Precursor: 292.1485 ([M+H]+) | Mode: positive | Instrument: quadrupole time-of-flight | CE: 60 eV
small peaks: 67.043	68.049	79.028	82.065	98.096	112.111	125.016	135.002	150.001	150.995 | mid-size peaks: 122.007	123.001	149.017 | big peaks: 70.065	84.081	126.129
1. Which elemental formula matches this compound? C15H21N3OS
2. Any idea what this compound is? N-(3-cyanothiophen-2-yl)-3-[cyclopropyl(2-methylpropyl)amino]propanamide
3. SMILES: C(C)(C)CN(CCC(=O)Nc1sccc1C#N)C1CC1
